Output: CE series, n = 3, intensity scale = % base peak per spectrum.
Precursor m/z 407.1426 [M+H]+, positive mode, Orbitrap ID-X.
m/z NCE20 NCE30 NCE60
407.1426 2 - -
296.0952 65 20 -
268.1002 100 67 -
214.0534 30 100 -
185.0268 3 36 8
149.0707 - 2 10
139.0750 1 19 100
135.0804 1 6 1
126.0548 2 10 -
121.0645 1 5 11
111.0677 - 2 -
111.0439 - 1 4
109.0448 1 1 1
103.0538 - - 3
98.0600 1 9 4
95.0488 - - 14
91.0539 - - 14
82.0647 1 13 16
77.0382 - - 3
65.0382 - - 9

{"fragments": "296.0952 C14H18NO4S+, 268.1002 C13H18NO3S+, 214.0534 C9H12NO3S+, 185.0268 C8H9O3S+, 121.0645 C8H9O+, 95.0488 C6H7O+, 91.0539 C7H7+, 82.0647 C5H8N+", "formula": "C20H23FN2O4S", "smiles": "CCOc1cccc(S(=O)(=O)N2CCC(C(=O)Nc3ccc(F)cc3)CC2)c1"}
